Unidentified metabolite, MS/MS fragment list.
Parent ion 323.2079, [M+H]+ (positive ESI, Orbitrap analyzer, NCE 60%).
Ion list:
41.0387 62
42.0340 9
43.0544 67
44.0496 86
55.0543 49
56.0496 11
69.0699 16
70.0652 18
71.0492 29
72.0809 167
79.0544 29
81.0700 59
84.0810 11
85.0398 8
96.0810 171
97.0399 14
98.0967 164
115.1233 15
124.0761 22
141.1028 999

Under [M+H]+, neutral M equals 323.2079 - 1.0073 = 322.2006 Da.
Mass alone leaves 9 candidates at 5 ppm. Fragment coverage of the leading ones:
C16H26N4O3 +0.4 ppm, 100%
C9H26N10OS -1.7 ppm, 100%
C11H27ClN8O +3.1 ppm, 97%
C10H27N8O2P +3.6 ppm, 100%
Parsimony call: C16H26N4O3 (+0.4 ppm, RDBE 6) beats C9H26N10OS, which covers the fragments equally but needs more heteroatom kinds.
Going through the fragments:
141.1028 C7H13N2O+, loss of C9H14N2O2
98.0967 C6H12N+, loss of C10H15N3O3
96.0810 C6H10N+, loss of C10H17N3O3
72.0809 C4H10N+, loss of C12H17N3O3
44.0496 C2H6N+, loss of C14H21N3O3
43.0544 C3H7+, loss of C13H20N4O3
41.0387 C3H5+, loss of C13H22N4O3
Observed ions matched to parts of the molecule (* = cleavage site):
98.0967 *CC1CCCN(*)C1
96.0810 *CC1CCCN(*)C1
So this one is N-(3,5-dimethyl-1,2-oxazol-4-yl)-3-[(2-methylpropanamido)methyl]piperidine-1-carboxamide, C16H26N4O3, with SMILES O=C(NCC1CCCN(C(=O)Nc2c(C)noc2C)C1)C(C)C.
